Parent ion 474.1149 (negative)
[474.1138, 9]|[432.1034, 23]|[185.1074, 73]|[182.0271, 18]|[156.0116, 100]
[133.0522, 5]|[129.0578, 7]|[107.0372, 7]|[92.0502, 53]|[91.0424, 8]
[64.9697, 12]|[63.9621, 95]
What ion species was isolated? [M-H]-
What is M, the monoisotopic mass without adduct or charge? 475.1236
Candidate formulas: C16H21F4N3O9 (+1.7 ppm), C22H25N3O5S2 (-2.9 ppm), C10H22F5N9O3S2 (+3.1 ppm), C15H26ClN3O12 (+3.5 ppm), C12H27Cl2F3N7O3P (-4.3 ppm); 175 CHNOPSFCl formulas within 5 ppm
Top-ranked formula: C22H25N3O5S2
What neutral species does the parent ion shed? C2H2O (ketene) to 432.1034
What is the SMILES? c1ccc2c(CCNC3CS(=O)(=O)CC3S(=O)(=O)c3ccc(NC(C)=O)cc3)c[nH]c2c1
Instrument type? Orbitrap ID-X, MSn scans merged into one pseudo-MS2
CE: stepped or merged NCE 20/30/40/60
